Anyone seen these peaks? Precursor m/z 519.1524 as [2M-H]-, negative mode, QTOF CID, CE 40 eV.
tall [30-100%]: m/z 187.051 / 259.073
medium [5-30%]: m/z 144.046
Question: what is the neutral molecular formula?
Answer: C13H12N2O4
Question: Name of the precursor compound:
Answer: 3-[(1-oxo-1,2-dihydroisoquinolin-3-yl)formamido]propanoic acid
Question: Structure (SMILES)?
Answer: [nH]1c(C(=O)NCCC(=O)O)cc2ccccc2c1=O
